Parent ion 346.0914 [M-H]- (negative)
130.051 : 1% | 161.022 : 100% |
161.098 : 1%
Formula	C15H16F3NO5
Fragments	161.022 C7H4F3O-
Smiles	CC(Oc1ccccc1C(F)(F)F)C(=O)N1CCOC(C(=O)O)C1
Instrument	Bruker timsTOF Pro 2
Collision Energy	40 eV
Ccs	172.5
